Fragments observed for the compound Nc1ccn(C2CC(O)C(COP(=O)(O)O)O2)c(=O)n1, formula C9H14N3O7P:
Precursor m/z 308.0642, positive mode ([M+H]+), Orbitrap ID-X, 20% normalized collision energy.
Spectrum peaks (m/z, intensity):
m/z 112.050 (I 100) = C4H6N3O+,
m/z 81.033 (I 6) = C5H5O+
